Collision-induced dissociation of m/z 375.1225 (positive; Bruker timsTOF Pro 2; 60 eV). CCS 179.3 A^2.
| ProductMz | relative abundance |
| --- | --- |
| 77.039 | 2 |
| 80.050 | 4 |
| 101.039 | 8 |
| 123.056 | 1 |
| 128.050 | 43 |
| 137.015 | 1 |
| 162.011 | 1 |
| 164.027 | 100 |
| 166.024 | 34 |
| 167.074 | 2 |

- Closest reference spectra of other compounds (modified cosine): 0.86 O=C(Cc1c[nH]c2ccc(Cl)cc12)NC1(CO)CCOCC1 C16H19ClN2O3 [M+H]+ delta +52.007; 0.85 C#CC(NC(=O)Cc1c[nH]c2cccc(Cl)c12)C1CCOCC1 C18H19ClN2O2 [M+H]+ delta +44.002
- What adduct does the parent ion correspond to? [M+H]+
- Possible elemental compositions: C19H14F4N4 (-0.6 ppm), C18H19ClN4O3 (+1.8 ppm), C11H24ClFN6OS2 (+7.1 ppm), C15H19FN2O8 (+7.2 ppm), C17H16F2N6S (+7.2 ppm); 131 CHNOPSFCl formulas within 10 ppm
- Best-fit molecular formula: C18H19ClN4O3
- What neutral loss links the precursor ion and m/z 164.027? C9H13N3O3
- What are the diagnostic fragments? 77.039 = phenyl
- What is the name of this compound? 2-(6-chloro-1H-indol-1-yl)-1-[(2R,4S)-4-methoxy-2-(5-methyl-1,3,4-oxadiazol-2-yl)pyrrolidin-1-yl]ethan-1-one
- Structure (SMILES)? COC1CC(c2nnc(C)o2)N(C(=O)Cn2ccc3ccc(Cl)cc32)C1
